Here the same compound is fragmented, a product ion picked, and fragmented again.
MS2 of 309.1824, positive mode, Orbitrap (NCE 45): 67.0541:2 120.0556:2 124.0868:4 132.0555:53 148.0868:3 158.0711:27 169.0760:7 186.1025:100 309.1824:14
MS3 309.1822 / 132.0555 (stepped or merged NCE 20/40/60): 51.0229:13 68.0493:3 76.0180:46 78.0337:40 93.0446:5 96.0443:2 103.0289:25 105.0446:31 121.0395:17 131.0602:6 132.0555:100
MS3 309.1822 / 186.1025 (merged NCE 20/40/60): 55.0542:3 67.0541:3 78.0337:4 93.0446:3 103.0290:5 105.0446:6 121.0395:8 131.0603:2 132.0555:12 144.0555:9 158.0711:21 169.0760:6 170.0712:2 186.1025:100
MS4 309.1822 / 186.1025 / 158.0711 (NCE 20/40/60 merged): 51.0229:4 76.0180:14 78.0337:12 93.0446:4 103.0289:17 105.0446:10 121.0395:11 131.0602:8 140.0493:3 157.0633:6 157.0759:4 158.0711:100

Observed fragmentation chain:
C17H21N6+, minus C10H15N3 gives C7H6N3+
C17H21N6+, minus C6H9N3 gives C11H12N3+, minus C2H4 gives C9H8N3+
In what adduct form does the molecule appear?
[M+H]+
Proposed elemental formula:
C17H20N6
Report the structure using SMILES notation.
N(C)(c1ncc(C)cn1)C1CCCN(c2ncccc2C#N)C1
